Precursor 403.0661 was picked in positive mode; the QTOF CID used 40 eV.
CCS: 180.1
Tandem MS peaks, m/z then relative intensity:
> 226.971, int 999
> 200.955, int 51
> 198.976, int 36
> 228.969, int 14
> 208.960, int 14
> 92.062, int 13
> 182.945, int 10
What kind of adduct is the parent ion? [M+H]+. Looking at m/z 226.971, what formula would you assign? C9H8BrO2+. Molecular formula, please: C19H19BrN2O3. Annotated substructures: lactam; aniline nitrogen; benzene ring; aryl bromide. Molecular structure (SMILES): CN1C(=O)CCN(Cc2cc3c(cc2Br)OCCO3)c2ccccc21.
